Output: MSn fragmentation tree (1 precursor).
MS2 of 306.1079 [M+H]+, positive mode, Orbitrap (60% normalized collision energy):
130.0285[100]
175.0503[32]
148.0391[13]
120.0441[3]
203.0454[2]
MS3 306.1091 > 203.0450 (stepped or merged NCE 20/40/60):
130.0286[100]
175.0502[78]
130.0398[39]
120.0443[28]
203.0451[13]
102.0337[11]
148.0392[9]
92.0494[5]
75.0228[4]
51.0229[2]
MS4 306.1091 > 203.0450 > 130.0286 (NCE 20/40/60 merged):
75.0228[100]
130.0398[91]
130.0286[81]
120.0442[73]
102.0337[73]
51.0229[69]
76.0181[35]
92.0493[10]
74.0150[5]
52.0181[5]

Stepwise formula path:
C14H16N3O5+ -(C4H9NO2)-> C10H7N2O3+ -(C2H3NO2)-> C8H4NO+
1. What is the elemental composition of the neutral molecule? C14H15N3O5
2. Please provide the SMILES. COCCNC(=O)Cn1nc(C(=O)O)c2ccccc2c1=O
